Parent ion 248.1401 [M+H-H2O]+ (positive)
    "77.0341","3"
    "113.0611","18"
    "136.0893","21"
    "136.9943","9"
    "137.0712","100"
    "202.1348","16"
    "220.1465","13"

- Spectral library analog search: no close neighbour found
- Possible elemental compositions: C13H19N3O3 (+2.8 ppm), C12H24ClNO3 (-4.1 ppm), C8H20ClN7O (+6.0 ppm), C7H20N7O2P (+6.7 ppm); 11 CHNOPSFCl formulas within 10 ppm
- Formula: C13H19N3O3
- Fragment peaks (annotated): 220.1465 C12H18N3O+; 202.1348 C12H16N3+; 137.0712 C7H9N2O+; 136.0893 C7H10N3+; 113.0611 C6H9O2+
- Neutral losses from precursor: CO (carbon monoxide) to 220.1465, CH2O2 (formic acid (or H2O + CO)) to 202.1348
- Compound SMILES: C1CCC1(CNC(=O)c1cc(C(C)C)[nH]n1)C(=O)O
- Instrument: Bruker timsTOF Pro 2
- CE: 20 eV
- Collision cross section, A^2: 164.6
